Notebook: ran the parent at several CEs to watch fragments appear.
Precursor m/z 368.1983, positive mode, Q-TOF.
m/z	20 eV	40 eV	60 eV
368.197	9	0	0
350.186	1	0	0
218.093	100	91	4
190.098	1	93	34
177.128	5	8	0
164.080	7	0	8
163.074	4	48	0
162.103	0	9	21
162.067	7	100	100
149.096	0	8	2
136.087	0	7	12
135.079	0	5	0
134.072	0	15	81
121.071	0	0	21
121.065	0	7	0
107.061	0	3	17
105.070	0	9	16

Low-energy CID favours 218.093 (C11H12N3O2+), whereas high-energy CID favours 162.067 (C8H8N3O+).
Question: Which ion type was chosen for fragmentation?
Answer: [M+H]+
Question: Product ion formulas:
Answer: 218.093 C11H12N3O2+; 190.098 C10H12N3O+; 163.074 C10H11O2+; 162.103 C9H12N3+; 162.067 C8H8N3O+; 136.087 C7H10N3+; 134.072 C7H8N3+; 107.061 C6H7N2+
Question: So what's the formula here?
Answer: C21H25N3O3
Question: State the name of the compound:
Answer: 8-methyl-4-{2-[5-methyl-2-(propan-2-yl)phenoxy]propanoyl}-1H,2H,3H,4H-pyrido[2,3-b]pyrazin-2-one
Question: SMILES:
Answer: Cc1ccc(C(C)C)c(OC(C)C(=O)N2CC(=O)Nc3c(C)ccnc32)c1
